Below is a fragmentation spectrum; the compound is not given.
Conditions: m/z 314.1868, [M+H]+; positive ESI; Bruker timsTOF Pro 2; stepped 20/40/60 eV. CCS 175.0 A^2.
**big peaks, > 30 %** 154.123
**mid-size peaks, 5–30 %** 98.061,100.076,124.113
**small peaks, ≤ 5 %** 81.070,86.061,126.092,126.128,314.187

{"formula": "C18H23N3O2", "smiles": "c1ccc(-c2noc(CCN3CCOCC3CC3CC3)n2)cc1", "name": "3-(cyclopropylmethyl)-4-[2-(3-phenyl-1,2,4-oxadiazol-5-yl)ethyl]morpholine"}
